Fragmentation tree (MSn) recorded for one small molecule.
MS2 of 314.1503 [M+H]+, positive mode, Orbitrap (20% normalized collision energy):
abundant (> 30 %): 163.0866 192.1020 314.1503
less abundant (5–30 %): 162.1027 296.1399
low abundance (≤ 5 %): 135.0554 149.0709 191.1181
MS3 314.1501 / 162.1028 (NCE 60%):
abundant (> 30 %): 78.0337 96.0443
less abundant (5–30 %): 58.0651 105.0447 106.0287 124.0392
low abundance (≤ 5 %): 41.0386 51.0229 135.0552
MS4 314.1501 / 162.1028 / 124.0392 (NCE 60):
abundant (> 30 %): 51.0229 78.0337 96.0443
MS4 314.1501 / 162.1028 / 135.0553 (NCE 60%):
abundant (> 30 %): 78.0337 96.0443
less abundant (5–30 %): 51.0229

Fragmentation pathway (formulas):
C17H20N3O3+, minus C8H8O3 gives C9H12N3+
FORMULA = C17H19N3O3
SMILES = O=C(COc1ccccc1)NCCCNC(=O)c1ccccn1
NAME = N-{3-[(2-phenoxyacetyl)amino]propyl}-2-pyridinecarboxamide
